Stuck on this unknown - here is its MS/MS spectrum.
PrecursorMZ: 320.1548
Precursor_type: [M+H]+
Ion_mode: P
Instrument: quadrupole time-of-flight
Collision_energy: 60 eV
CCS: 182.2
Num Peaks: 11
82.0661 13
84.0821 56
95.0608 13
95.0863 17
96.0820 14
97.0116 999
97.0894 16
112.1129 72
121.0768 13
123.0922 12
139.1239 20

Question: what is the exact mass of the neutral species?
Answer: 319.1467
Question: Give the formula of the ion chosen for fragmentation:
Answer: C15H22N5OS+
Question: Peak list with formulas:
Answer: 112.1129 C7H14N+; 97.0116 C5H5S+; 84.0821 C5H10N+
Question: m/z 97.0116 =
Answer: C5H5S+
Question: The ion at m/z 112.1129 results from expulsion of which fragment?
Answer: C8H8N4OS
Question: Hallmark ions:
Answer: 84.0821 = tetrahydropyridinium (piperidine type)
Question: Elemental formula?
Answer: C15H21N5OS
Question: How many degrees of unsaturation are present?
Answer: 8
Question: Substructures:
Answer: amide; primary amine; piperidine; thiophene
Question: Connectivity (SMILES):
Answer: C(C)(N)C1CCCCN1C(=O)c1cn(Cc2cccs2)nn1
